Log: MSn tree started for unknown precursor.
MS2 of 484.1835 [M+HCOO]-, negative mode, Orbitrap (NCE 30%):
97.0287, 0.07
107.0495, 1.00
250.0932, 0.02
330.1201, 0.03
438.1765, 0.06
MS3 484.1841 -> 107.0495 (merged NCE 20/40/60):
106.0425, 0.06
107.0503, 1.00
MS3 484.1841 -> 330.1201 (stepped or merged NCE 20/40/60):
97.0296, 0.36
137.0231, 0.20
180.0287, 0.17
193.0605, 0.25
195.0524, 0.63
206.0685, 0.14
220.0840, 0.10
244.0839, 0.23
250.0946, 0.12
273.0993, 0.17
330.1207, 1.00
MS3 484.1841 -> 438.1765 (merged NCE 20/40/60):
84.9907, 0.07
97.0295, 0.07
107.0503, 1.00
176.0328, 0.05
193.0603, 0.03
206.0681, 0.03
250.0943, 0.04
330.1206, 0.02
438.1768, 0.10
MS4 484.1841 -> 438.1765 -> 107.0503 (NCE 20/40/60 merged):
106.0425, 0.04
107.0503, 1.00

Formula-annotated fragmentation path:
C23H26N5O7- -(C16H19N5O6)-> C7H7O-
C23H26N5O7- -(C8H10O3)-> C15H16N5O4-
C23H26N5O7- -(CH2O2)-> C22H24N5O5- -(C15H17N5O4)-> C7H7O-
{"formula": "C22H25N5O5", "smiles": "Cc1ccccc1OCC(O)Cn1c(NCc2ccco2)nc2c1c(=O)n(C)c(=O)n2C"}
